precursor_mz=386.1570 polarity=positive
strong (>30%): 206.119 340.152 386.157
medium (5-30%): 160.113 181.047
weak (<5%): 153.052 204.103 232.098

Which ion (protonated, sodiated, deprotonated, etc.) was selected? [M+H]+. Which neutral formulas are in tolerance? C22H21F2NO3 (+2.0 ppm), C18H28NO4PS (+5.3 ppm), C13H29ClN5O2PS (+7.6 ppm); 93 CHNOPSFCl formulas within 10 ppm. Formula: C22H21F2NO3. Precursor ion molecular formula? C22H22F2NO3+. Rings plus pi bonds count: 12. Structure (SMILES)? O=C(C1CC1c1cc(F)ccc1F)N1CCC(C(=O)O)(c2ccccc2)CC1. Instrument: Bruker timsTOF Pro 2. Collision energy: 20 eV. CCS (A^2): 190.7.
